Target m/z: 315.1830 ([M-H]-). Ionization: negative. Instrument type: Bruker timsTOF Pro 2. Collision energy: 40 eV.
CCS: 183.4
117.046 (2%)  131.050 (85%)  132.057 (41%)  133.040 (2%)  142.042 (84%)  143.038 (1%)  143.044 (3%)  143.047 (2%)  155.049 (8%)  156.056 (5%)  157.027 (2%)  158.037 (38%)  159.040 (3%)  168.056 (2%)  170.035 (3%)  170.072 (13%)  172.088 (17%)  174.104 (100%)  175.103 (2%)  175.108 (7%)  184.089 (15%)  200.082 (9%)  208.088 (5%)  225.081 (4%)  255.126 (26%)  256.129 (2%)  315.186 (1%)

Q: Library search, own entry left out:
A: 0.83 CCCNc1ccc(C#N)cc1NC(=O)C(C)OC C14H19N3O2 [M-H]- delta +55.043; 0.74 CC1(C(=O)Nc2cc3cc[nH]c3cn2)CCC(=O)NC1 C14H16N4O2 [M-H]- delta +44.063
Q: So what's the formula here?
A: C17H24N4O2
Q: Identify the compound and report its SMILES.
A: CCCNc1ccc(C#N)cc1NC(=O)C1CN(CC)CCO1
